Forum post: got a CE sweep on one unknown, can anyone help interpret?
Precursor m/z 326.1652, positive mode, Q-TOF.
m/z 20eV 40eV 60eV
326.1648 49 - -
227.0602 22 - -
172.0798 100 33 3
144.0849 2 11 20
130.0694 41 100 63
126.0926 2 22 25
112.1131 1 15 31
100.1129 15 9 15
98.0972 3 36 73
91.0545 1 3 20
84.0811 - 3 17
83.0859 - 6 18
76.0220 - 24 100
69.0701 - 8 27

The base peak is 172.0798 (C8H14NOS+) when the collision energy is low and 76.0220 (C2H6NS+) when it is high.
Q: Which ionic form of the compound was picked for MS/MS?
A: [M+H]+
Q: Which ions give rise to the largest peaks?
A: 227.0602 C8H11N4O2S+; 172.0798 C8H14NOS+; 144.0849 C7H14NS+; 130.0694 C6H12NS+; 126.0926 C7H12NO+; 112.1131 C7H14N+; 100.1129 C6H14N+; 98.0972 C6H12N+
Q: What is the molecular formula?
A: C14H23N5O2S
Q: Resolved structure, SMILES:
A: CC1CCCN(C(=O)CSc2nnnn2C2CCOCC2)C1
Q: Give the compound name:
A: 1-(3-methylpiperidin-1-yl)-2-{[1-(oxan-4-yl)-1H-1,2,3,4-tetrazol-5-yl]sulfanyl}ethan-1-one
